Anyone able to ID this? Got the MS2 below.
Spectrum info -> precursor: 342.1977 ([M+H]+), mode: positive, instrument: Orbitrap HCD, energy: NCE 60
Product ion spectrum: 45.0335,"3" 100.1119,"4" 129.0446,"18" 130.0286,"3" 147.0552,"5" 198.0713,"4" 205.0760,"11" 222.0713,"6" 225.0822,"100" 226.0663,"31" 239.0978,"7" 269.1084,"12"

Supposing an [M+H]+ ion, M works out to 342.1977 - 1.0073 = 341.1904 Da.
Only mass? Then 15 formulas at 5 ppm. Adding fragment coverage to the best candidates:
C14H32ClN3O2S +0.1 ppm, 82%
C20H24FN3O +0.2 ppm, 91%
C13H32N3O3PS +0.7 ppm, 82%
Top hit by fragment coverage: C20H24FN3O [+0.2 ppm, RDBE 10]
Diagnostic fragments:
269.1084 C16H14FN2O+, loss of diethylamine (C4H11N)
239.0978 C15H12FN2+, loss of C5H13NO
226.0663 C14H9FNO+, loss of C6H16N2
225.0822 C14H10FN2+, loss of C6H15NO
222.0713 C15H9FN+, loss of C5H16N2O
205.0760 C14H9N2+, loss of C6H16FNO
129.0446 C8H5N2+, loss of C12H20FNO
Assign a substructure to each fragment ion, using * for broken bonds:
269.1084 *CCN1C(=O)c2ccccc2NC1c1cccc(F)c1
226.0663 *C(=O)c1ccccc1NC(*)c1cccc(F)c1
The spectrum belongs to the C20H24FN3O compound c1ccc(C2Nc3ccccc3C(=O)N2CCN(CC)CC)cc1F.
